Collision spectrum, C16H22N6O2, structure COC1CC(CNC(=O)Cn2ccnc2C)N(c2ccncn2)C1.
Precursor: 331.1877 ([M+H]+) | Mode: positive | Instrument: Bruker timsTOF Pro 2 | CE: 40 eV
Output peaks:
strong: 192.114 [C10H14N3O+], 123.056 [C6H7N2O+], 209.141 [C10H17N4O+]
medium: 160.088 [C9H10N3+], 95.061 [C5H7N2+], 120.056 [C6H6N3+], 152.083 [C7H10N3O+], 140.082 [C6H10N3O+]
weak: 177.114 [C9H13N4+], 164.082 [C8H10N3O+], 249.135 [C12H17N4O2+], 235.120 [C11H15N4O2+], 96.057 [C4H6N3+], 83.061 [C4H7N2+], 179.106, 192.077, 134.071 [C7H8N3+]
Collision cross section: 177.2
